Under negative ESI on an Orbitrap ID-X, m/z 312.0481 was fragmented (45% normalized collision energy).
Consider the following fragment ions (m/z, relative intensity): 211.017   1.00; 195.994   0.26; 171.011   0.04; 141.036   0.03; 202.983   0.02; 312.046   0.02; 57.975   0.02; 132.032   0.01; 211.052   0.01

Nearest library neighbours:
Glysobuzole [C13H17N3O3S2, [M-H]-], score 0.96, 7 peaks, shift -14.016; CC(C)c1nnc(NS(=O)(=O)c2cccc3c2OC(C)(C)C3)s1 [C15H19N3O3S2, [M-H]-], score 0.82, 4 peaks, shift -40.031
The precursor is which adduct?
[M-H]-
Which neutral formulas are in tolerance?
C12H15N3O3S2 (-0.3 ppm), C14H10F3NO4 (-2.6 ppm), C9H16NO9P (-2.8 ppm), C11H10F2N5O2P (+4.3 ppm); 32 CHNOPSFCl formulas within 5 ppm
Top-ranked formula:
C12H15N3O3S2
Please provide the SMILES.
COc1ccc(S(=O)(=O)Nc2nnc(C(C)C)s2)cc1
Proper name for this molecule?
N-(5-isopropyl-1,3,4-thiadiazol-2-yl)-4-methoxybenzenesulfonamide
